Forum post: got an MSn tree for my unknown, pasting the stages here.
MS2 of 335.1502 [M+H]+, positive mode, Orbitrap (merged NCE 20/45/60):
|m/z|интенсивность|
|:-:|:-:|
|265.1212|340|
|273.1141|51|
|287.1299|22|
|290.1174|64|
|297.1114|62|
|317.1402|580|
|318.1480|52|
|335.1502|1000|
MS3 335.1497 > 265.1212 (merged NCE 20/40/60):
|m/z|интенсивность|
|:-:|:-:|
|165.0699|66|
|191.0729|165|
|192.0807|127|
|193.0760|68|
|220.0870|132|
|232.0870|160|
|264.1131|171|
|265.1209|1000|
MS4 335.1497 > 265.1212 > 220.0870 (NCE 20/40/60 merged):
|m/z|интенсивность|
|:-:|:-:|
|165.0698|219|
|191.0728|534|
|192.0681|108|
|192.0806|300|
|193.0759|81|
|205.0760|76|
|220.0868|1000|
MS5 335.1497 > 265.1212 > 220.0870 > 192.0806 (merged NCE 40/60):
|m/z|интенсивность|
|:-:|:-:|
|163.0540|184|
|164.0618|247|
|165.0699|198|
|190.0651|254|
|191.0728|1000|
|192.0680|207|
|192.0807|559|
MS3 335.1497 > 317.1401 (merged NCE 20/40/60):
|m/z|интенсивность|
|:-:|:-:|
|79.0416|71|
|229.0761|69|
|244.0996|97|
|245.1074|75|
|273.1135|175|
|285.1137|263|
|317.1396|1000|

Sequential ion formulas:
C19H19N4O2+ -(H2O)-> C19H17N4O+
1. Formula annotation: C19H18N4O2
2. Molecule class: Indanes
3. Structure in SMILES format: OCCn1cc(-c2ccc3c(c2)CCC3=NO)c(-c2ccncc2)n1
